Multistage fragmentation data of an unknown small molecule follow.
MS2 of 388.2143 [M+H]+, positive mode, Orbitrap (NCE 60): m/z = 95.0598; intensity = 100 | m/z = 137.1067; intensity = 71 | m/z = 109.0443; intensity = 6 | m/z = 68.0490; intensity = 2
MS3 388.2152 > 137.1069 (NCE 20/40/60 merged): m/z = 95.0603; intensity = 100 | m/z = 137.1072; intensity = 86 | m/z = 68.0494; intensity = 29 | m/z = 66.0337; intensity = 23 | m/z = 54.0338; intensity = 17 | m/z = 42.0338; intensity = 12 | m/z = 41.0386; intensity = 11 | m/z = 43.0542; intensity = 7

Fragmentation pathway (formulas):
C20H27FN5O2+ -(C12H14FN3O2)-> C8H13N2+
1. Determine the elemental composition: C20H26FN5O2
2. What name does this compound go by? 2-{3-[(4-FLUOROPHENYL)METHYL]-2-OXOIMIDAZOLIDIN-1-YL}-N-[(3-METHYL-1-PROPYL-1H-PYRAZOL-4-YL)METHYL]ACETAMIDE
3. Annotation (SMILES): CCCn1cc(CNC(=O)CN2CCN(Cc3ccc(F)cc3)C2=O)c(C)n1
